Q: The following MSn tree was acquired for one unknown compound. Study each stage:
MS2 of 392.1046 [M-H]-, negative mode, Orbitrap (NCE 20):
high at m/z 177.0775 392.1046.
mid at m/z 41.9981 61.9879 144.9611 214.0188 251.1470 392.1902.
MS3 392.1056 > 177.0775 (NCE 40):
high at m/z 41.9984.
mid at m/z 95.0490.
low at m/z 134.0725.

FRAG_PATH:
C18H20Cl2N5O- -(C10H11Cl2N)-> C8H9N4O-
formula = C18H21Cl2N5O
smiles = Cc1nc2n(n1)CC(NC(=O)N1CCCC1c1ccc(Cl)c(Cl)c1)CC2
